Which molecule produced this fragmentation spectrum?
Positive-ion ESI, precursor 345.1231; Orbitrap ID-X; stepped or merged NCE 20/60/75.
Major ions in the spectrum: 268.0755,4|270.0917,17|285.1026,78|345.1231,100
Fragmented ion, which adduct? [M+H]+
Determine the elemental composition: C21H16N2O3
Elucidated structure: COC(=O)c1ccccc1-c1c2ccc(=N)cc-2oc2cc(N)ccc12
Compound: Rhodamine 123 free base
